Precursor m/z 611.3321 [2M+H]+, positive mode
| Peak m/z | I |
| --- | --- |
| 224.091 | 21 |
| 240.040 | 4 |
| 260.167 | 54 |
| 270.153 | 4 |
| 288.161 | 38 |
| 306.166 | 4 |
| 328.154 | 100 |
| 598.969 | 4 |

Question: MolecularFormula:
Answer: C17H23NO4
Question: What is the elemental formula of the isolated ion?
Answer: C34H47N2O8+
Question: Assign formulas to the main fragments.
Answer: 288.161 C17H22NO3+
Question: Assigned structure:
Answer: CCC(CNC(=O)C1CCCCO1)(C(=O)O)c1ccccc1
Question: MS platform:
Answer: Bruker timsTOF Pro 2
Question: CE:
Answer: 40 eV
Question: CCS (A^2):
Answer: 238.7
